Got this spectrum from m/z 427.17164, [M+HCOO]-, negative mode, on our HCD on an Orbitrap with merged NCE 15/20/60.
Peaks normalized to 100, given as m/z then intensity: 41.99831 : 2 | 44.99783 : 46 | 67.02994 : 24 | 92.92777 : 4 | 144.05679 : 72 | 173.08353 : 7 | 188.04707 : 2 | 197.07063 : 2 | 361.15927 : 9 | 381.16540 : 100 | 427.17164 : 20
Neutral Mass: 382.1729
Precursor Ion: C18H22F3N6O3-
Fragments: 381.16540 C17H20F3N6O-; 144.05679 C8H6N3-; 67.02994 C3H3N2-
Neutral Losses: CH2O2 (formic acid from the adduct) to 381.16540
Diagnostic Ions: 41.99831 = cyanate
Formula: C17H21F3N6O
Rdbe: 9
Groups: tertiary amine, urea, pyridine, pyrrolidine, imidazole, trifluoromethyl
Smiles: O=C(NCc1ccnc(-n2ccnc2)c1)NCC1CCN(CC(F)(F)F)C1
